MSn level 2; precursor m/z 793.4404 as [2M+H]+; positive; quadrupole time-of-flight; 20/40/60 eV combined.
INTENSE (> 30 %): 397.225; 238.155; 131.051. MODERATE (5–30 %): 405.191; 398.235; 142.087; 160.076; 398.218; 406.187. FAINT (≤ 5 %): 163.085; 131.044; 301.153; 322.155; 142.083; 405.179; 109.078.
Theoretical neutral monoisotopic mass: 396.2161
Assigned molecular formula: C22H28N4O3
Present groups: lactam, methoxy, secondary amine, benzene ring, furan, pyrazole
Which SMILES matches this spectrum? COCCN1C(=O)CC(CNCc2cc3ccccc3o2)C1c1cnn(C)c1C
